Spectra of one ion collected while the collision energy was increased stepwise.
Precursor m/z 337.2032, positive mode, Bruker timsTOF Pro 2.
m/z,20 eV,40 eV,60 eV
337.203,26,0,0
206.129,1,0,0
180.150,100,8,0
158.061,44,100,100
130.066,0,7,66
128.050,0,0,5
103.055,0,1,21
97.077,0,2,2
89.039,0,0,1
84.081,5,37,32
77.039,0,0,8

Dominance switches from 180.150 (C10H18N3+) to 158.061 (C10H8NO+) across the collision energy range.
{"adduct": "[M+H]+", "fragments": "180.150 C10H18N3+; 158.061 C10H8NO+; 130.066 C9H8N+; 84.081 C5H10N+", "formula": "C20H24N4O", "smiles": "Cc1cc(C)n(C2CCCN(C(=O)c3c(C)[nH]c4ccccc34)C2)n1", "name": "3-[3-(3,5-dimethyl-1H-pyrazol-1-yl)piperidine-1-carbonyl]-2-methyl-1H-indole"}
